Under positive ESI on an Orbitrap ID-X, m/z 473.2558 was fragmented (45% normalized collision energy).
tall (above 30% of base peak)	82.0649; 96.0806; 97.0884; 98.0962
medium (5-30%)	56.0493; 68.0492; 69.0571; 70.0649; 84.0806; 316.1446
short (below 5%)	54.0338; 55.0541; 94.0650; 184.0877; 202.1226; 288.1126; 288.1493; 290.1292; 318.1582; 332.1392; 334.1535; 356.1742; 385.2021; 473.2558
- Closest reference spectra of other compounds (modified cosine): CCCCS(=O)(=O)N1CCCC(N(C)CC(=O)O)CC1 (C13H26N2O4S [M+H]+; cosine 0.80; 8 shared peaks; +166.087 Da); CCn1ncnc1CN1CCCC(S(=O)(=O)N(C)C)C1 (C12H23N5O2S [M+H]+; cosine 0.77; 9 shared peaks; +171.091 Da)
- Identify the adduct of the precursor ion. [M+H]+
- Which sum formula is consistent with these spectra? C28H32N4O3
- Hallmark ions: 70.0649 = pyrrolinium (proline/pyrrolidine immonium)
- Assigned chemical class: Benzenoids / Phenol ethers
- Predicted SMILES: C1=CCOCc2cc(ccc2OCCN2CCCC2)Nc2nccc(n2)-c2cccc(c2)COC1
- Assigned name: Pacritinib
